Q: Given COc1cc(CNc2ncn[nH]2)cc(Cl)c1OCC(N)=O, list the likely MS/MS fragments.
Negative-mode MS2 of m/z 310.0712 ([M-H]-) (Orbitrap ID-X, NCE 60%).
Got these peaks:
strong (>30%): 83.0355 82.0277
medium (5-30%): 95.0355
